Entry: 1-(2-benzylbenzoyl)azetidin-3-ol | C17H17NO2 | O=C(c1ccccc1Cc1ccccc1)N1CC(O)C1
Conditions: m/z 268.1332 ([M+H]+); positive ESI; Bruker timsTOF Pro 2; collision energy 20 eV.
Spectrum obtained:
|| m/z || 相対強度 ||
|| 146.061 || 0.12 ||
|| 190.087 || 0.33 ||
|| 195.081 || 1.00 ||
|| 268.134 || 0.88 ||
CCS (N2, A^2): 159.3
